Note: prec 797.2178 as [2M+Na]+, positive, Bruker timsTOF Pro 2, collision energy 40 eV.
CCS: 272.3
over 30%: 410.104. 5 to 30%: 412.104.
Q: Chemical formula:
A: C20H21NO5S
